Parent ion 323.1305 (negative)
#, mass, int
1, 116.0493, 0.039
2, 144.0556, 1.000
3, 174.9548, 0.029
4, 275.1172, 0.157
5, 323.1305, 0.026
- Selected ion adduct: [M-H]-
- Based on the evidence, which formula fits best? C18H17FN4O
- Write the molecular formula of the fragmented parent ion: C18H16FN4O-
- What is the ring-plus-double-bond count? 12
- Elucidated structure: c1ccc(-c2cn(CCNC(=O)c3cccc(C)c3F)nn2)cc1
- Instrument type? Orbitrap ID-X
- Collision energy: NCE 20%
